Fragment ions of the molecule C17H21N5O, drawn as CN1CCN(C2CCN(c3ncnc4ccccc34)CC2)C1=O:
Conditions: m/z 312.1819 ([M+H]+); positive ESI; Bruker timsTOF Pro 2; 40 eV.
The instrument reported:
312.1833 12
212.1193 20
184.0882 7
167.1190 24
158.0719 100
146.0722 3
139.0876 74
131.0614 3
129.0458 6
113.0720 2
101.0722 2
82.0665 3
80.0506 3
